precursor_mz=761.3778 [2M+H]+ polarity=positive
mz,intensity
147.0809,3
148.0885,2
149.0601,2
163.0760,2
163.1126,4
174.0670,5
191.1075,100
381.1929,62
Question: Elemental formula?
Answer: C21H24N4O3
Question: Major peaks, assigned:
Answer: 381.1929 C21H25N4O3+, 191.1075 C12H15O2+, 174.0670 C9H8N3O+, 163.1126 C11H15O+, 147.0809 C10H11O+
Question: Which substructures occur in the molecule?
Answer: amide, benzene ring
Question: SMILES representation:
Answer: CCOc1cc2c(cc1CNC(=O)c1ccc3c(c1)nnn3CC)OC(C)C2
Question: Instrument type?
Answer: Bruker timsTOF Pro 2
Question: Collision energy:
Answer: stepped 20/40/60 eV
Question: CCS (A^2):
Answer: 271.6
